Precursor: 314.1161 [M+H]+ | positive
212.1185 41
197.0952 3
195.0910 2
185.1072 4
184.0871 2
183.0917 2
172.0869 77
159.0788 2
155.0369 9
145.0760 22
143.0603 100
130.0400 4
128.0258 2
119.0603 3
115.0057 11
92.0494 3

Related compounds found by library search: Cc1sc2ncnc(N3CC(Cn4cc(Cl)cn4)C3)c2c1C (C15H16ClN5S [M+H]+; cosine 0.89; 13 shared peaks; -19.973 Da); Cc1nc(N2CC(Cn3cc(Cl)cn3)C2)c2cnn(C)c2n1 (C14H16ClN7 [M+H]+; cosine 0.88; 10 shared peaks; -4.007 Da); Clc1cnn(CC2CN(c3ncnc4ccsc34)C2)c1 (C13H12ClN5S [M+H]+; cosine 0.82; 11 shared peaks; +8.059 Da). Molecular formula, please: C16H16ClN5. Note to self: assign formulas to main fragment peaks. 212.1185 C13H14N3+; 172.0869 C10H10N3+; 143.0603 C9H7N2+. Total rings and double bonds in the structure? 11. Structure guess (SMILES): Cc1nc2ccccc2nc1N1CC(Cn2cc(Cl)cn2)C1. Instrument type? Orbitrap ID-X. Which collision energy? NCE 60.
